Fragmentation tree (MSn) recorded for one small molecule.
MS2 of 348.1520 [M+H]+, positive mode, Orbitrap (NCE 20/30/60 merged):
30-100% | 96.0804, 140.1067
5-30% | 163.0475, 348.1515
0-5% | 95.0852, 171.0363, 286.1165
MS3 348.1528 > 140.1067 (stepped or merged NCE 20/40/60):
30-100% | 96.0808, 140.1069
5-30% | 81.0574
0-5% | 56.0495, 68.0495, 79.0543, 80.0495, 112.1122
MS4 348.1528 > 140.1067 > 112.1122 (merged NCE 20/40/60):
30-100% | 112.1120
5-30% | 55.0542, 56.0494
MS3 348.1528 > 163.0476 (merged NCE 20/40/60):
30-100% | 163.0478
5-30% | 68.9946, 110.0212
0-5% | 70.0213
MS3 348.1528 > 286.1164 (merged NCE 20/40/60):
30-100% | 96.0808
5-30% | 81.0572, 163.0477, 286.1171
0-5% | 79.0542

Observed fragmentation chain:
C15H21F3N3O3+ -(C7H7F3N2O2)-> C8H14NO+ -(CO)-> C7H14N+
C15H21F3N3O3+ -(C9H15NO3)-> C6H6F3N2+
C15H21F3N3O3+ -(C2H6O2)-> C13H15F3N3O+
FORMULA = C15H20F3N3O3
SMILES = Cn1nc(C(F)(F)F)cc1CC(=O)N1CCCC(CCC(=O)O)C1
